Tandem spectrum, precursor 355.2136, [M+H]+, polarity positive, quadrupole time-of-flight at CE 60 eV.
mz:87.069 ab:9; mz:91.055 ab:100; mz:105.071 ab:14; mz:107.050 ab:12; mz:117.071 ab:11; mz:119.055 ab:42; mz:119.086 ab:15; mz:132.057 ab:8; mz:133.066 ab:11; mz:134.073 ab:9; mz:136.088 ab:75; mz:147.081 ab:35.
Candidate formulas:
C12H28ClFN8O (+1.3 ppm), C20H26N4O2 (+2.1 ppm), C10H27FN10OS (-3.1 ppm), C19H30O6 (+5.9 ppm), C16H32ClFN2O3 (-6.3 ppm); 39 CHNOPSFCl formulas within 10 ppm
What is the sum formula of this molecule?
C20H26N4O2
Formula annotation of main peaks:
147.081 C10H11O+; 136.088 C7H10N3+; 91.055 C7H7+
Diagnostic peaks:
91.055 = benzyl/tropylium
Assigned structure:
CCC(Nc1ccnc(C2CC2)n1)c1ccccc1OCC(=O)N(C)C
